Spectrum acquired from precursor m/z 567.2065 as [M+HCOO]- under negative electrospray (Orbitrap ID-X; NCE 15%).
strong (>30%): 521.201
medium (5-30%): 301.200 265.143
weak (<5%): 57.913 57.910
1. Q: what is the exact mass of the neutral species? 522.2101
2. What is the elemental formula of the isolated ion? C27H35O13-
3. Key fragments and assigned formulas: 521.201 C26H33O11-, 265.143 C15H21O4-
4. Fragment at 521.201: C26H33O11-
5. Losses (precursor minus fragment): CH2O2 (formic acid from the adduct) to 521.201
6. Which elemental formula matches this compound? C26H34O11
7. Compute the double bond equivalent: 10
8. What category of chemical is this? Lignans, neolignans and related compounds > Lignan glycosides
9. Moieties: phenol; alcohol; methoxy; glycoside; benzene ring
10. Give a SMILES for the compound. COc1cc(C2c3cc(O)c(OC)cc3CC(COC3OC(CO)C(O)C(O)C3O)C2CO)ccc1O
